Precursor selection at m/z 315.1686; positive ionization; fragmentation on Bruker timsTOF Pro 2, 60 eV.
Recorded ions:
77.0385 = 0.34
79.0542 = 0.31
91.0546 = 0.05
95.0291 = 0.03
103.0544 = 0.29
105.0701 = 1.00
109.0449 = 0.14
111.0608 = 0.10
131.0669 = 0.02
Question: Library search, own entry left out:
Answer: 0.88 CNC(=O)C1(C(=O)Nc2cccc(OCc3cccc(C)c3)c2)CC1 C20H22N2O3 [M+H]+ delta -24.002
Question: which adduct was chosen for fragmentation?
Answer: [M+H]+
Question: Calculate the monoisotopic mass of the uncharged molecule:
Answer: 314.1606
Question: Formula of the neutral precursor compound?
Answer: C16H21F3N2O
Question: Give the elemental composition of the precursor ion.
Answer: C16H22F3N2O+
Question: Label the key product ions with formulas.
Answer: 105.0701 C8H9+; 79.0542 C6H7+; 77.0385 C6H5+
Question: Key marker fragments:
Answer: 91.0546 = benzyl/tropylium, 77.0385 = phenyl
Question: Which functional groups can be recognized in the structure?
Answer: urea, benzene ring, trifluoromethyl
Question: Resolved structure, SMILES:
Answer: O=C(NCCc1ccccc1)NC1CCCC(C(F)(F)F)C1
